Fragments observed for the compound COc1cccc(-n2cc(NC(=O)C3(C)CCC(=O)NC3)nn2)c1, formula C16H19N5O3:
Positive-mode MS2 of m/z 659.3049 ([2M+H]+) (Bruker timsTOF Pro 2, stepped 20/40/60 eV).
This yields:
mass;I(rel) %
112.0770;3
146.0610;10
191.0941;21
330.1572;100
